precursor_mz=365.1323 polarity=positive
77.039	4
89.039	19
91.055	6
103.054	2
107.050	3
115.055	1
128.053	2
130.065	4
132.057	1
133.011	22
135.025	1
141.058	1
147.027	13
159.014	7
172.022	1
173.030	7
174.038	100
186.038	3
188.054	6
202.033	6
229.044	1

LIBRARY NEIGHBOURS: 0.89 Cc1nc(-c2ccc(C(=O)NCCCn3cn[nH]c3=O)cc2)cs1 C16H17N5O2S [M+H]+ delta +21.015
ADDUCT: [M+H]+
FORMULA: C21H20N2O2S
FRAGMENTS: 174.038 C10H8NS+; 173.030 C10H7NS+; 89.039 C7H5+
SMILES: Cc1nc(-c2cccc(C(=O)N3CC(COc4ccccc4)C3)c2)cs1
NAME: 2-methyl-4-{3-[3-(phenoxymethyl)azetidine-1-carbonyl]phenyl}-1,3-thiazole
INSTRUMENT: Bruker timsTOF Pro 2
COLLISION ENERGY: 60 eV
CCS: 189.8
